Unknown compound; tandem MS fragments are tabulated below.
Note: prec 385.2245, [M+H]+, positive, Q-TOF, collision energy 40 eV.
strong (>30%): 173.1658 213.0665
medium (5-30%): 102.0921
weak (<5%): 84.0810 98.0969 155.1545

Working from [M+H]+: M = 385.2245 - 1.0073 = 384.2172 Da.
56 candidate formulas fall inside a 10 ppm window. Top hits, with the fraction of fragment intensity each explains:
C18H29FN4O4 -0.2 ppm, 100%
C15H34Cl2N6O +0.3 ppm, 100%
C21H28N4O3 +2.8 ppm, 100%
Tie-break: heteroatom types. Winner C21H28N4O3 (+2.8 ppm, RDBE 10); runner-up C18H29FN4O4 needs more element kinds.
Given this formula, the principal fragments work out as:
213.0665 C12H9N2O2+, loss of C9H20N2O
173.1658 C9H21N2O+, loss of C12H8N2O2
155.1545 C9H19N2+, loss of C12H10N2O3
102.0921 C5H12NO+, loss of C16H17N3O2
98.0969 C6H12N+, loss of C15H17N3O3
So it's CCC1CN(C(=O)Nc2ccnc(Oc3ccccc3)c2)CCN1CC(C)O, which fits C21H28N4O3.
